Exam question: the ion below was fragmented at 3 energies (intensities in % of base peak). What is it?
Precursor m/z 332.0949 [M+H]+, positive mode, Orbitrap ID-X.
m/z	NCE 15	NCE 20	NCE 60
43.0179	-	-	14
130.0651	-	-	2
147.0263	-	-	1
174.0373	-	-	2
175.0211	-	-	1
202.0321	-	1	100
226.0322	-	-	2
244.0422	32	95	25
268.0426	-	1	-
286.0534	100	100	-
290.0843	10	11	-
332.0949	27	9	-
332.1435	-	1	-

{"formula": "C17H17NO4S", "smiles": "CCOC(=O)c1c(NC(C)=O)sc(C(C)=O)c1-c1ccccc1", "name": "ethyl 5-acetyl-2-(acetylamino)-4-phenylthiophene-3-carboxylate"}
